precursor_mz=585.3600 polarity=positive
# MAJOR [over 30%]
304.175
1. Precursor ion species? [2M+Na]+
2. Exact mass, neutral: 281.1852
3. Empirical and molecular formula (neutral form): C13H23N5O2
4. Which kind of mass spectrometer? Bruker timsTOF Pro 2
5. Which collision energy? 20 eV
6. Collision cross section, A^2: 247.1
